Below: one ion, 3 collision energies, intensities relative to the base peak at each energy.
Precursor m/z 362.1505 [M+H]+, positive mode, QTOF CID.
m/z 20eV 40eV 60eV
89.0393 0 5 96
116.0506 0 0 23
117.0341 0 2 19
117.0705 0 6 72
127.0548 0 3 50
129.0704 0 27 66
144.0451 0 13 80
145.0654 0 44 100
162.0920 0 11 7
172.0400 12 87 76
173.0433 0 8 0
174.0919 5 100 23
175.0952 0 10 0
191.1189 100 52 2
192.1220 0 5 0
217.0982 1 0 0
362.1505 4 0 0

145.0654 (C10H9O+) becomes the base peak at high energy, while 191.1189 (C11H15N2O+) holds that role at low energy.
- Fragment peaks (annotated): 191.1189 C11H15N2O+, 174.0919 C11H12NO+, 172.0400 C10H6NO2+, 162.0920 C10H12NO+, 145.0654 C10H9O+, 144.0451 C9H6NO+, 129.0704 C10H9+, 127.0548 C10H7+
- Provide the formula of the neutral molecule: C21H19N3O3
- Deduced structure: NC(=O)C1CN(C(=O)c2c[nH]c(=O)c3ccccc23)CC1c1ccccc1
